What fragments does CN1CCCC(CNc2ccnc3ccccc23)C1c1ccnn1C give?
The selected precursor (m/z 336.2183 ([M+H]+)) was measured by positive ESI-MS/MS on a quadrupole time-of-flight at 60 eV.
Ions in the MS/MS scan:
95.061  5.8; 128.049  2.1; 129.058  15.8; 130.065  10.3; 145.076  2.5; 155.061  3.3;
156.069  100.0; 157.076  85.0
CCS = 178.4
